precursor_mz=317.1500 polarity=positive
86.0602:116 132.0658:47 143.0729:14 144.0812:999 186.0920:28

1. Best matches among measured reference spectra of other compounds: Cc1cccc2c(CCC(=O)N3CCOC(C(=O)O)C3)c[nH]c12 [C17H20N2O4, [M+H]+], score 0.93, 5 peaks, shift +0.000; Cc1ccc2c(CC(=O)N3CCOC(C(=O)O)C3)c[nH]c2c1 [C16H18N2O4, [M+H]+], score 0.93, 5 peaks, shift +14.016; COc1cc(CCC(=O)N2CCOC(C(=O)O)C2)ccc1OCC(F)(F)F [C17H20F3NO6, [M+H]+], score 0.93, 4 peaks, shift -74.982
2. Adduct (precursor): [M+H]+
3. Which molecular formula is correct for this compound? C17H20N2O4
4. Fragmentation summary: 144.0812 C10H10N+, 132.0658 C5H10NO3+, 86.0602 C4H8NO+
5. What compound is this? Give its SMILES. Cc1cccc2c(CCC(=O)N3CCOCC3C(=O)O)c[nH]c12
6. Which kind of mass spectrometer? Bruker timsTOF Pro 2
7. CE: 40 eV
8. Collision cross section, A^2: 169.0
